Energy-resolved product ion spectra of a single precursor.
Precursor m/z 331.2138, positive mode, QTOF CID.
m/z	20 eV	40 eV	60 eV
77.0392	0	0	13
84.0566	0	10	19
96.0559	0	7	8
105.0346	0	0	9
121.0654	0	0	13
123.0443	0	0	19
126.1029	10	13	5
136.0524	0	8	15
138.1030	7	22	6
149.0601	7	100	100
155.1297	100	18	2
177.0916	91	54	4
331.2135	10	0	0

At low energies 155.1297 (C7H15N4+) dominates the spectrum; 149.0601 (C9H9O2+) does so at high energies.
Ion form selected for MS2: [M+H]+
Which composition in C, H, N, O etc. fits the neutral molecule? C18H26N4O2
Structure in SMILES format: CCCn1c(C)nnc1CNC(CC)c1ccc2c(c1)OCCO2
What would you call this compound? [1-(2,3-dihydro-1,4-benzodioxin-6-yl)propyl][(5-methyl-4-propyl-4H-1,2,4-triazol-3-yl)methyl]amine
